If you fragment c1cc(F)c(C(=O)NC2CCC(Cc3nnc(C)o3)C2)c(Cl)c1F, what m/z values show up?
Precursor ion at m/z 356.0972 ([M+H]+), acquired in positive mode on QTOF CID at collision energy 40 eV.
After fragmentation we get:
99.0556 362 C4H7N2O+
123.0921 20 C7H11N2+
146.9814 50 C6H2ClF2+
165.1028 501
174.9761 999 C7H2ClF2O+
192.0033 149 C7H5ClF2NO+
